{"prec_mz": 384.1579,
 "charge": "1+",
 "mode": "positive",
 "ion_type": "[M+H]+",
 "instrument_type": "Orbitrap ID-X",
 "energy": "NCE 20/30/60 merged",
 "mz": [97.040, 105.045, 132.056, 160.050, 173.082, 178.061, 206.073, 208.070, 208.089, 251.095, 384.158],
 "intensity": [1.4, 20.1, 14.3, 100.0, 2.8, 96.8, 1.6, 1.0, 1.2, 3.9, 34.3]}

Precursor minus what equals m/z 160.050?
C12H17ClN2
Provide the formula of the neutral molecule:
C20H22ClN5O
Top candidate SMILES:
Cc1ccc(Cl)cc1N1CCC(CNC(=O)c2c(C)nn3cccnc23)C1
